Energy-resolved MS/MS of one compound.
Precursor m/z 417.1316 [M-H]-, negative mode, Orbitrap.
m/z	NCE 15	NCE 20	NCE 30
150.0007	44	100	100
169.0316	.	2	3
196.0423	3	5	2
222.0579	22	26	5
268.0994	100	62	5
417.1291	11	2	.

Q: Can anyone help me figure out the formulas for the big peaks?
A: 222.0579 C11H12NO2S-; 150.0007 C7H4NOS-
Q: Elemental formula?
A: C21H26N2O3S2
Q: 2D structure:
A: CCOC(=O)c1c(NC(=S)NCc2ccccc2)sc2c1CC(C)(CC)OC2
Q: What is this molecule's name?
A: ethyl 2-(benzylcarbamothioylamino)-5-ethyl-5-methyl-4,7-dihydrothieno[2,3-c]pyran-3-carboxylate
